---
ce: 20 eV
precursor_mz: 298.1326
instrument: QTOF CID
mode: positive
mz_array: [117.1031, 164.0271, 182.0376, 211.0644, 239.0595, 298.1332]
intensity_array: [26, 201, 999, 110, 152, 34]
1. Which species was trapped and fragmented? [M+H]+
2. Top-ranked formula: C14H20ClN3O2
3. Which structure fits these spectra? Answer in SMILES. CCNc1ccc(Cl)cc1C(=O)NCC(=O)N(C)CC
